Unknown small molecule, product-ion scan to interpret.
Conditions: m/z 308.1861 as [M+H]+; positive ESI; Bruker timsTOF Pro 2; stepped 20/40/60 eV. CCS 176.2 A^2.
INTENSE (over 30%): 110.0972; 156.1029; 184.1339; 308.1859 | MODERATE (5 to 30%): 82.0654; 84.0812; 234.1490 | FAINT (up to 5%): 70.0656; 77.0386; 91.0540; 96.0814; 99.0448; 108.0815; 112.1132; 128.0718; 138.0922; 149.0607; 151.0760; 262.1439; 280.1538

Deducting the [M+H]+ adduct from the precursor gives 308.1861 - 1.0073 = 307.1788 Da.
15 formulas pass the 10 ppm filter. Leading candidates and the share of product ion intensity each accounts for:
C10H25N7O2S -0.7 ppm, 96%
C17H25NO4 +1.5 ppm, 100%
C11H26N5O3P +4.9 ppm, 96%
C10H22FN7O3 +6.5 ppm, 96%
Assigned: C17H25NO4; ppm error +1.5; rings + double bonds 6.
Proposed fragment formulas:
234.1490 C14H20NO2+, loss of C3H6O2 (methyl acetate or propionic acid)
184.1339 C10H18NO2+, loss of C7H8O2
156.1029 C8H14NO2+, loss of C9H12O2
138.0922 C8H12NO+, loss of C9H14O3
110.0972 C7H12N+, loss of C10H14O4
84.0812 C5H10N+, loss of C12H16O4; tetrahydropyridinium (piperidine type)
82.0654 C5H8N+, loss of C12H18O4
Give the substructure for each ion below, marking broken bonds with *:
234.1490 *C1CCCN(CCOc2cccc(OC)c2)C1
184.1339 *CCN1CCCC(C(=O)OCC)C1
156.1029 *N1CCCC(C(=O)OCC)C1
138.0922 *CCN1CCCC(C(*)=O)C1
Hence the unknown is CCOC(=O)C1CCCN(CCOc2cccc(OC)c2)C1, corresponding to C17H25NO4.
